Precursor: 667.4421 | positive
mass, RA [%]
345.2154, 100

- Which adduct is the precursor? [2M+Na]+
- Exact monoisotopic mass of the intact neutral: 322.2256
- Chemical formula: C18H30N2O3
- Determine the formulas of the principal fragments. 345.2154 C18H30N2NaO3+
- MS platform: Bruker timsTOF Pro 2
- Which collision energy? 60 eV
- Collision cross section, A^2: 260.0
